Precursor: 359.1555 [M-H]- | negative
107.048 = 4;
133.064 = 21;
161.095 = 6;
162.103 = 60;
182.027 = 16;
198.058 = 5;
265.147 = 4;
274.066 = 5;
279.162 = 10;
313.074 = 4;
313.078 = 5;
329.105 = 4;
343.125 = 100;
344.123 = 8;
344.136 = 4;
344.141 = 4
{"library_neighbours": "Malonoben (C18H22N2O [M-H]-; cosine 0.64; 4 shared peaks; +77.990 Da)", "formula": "C18H24N4O2S", "fragments": "344.136 C17H20N4O2S-; 343.125 C17H19N4O2S-; 274.066 C13H12N3O2S-; 162.103 C9H12N3-", "neutral_losses": "CH3 (a methyl radical) to 344.136", "groups": "aniline nitrogen; sulfonamide; benzene ring; pyridine; pyrrolidine", "name": "3-(dimethylamino)-4-methyl-N-[6-(pyrrolidin-1-yl)pyridin-3-yl]benzene-1-sulfonamide", "smiles": "Cc1ccc(S(=O)(=O)Nc2ccc(N3CCCC3)nc2)cc1N(C)C", "instrument": "Bruker timsTOF Pro 2", "collision_energy": "60 eV", "ccs": "193.8"}
